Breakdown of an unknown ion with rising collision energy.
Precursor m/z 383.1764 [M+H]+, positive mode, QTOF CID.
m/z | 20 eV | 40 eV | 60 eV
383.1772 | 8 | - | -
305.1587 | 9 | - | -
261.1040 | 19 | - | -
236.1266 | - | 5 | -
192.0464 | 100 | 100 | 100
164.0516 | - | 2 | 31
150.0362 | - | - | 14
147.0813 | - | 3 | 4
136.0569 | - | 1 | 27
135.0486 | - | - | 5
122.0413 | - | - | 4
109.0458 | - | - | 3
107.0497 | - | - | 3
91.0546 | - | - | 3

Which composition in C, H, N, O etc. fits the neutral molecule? C22H23FN2O3. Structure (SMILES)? CCOc1ccc(C2CCCN2C(=O)c2cc3c(cc2F)NC(=O)CC3)cc1.
